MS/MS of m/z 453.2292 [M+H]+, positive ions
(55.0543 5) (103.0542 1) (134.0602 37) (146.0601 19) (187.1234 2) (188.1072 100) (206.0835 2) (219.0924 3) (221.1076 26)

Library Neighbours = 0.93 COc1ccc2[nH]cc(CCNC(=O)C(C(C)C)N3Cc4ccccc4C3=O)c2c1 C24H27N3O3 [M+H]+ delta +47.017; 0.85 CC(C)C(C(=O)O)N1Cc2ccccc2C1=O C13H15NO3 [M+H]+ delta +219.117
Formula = C28H28N4O2
Fragments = 221.1076 C15H13N2+, 188.1072 C12H14NO+, 134.0602 C8H8NO+
Smiles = CC(C)C(C(=O)NC(Cc1ccccc1)c1nc2ccccc2[nH]1)N1Cc2ccccc2C1=O
Instrument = Orbitrap ID-X
Collision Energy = NCE 60%
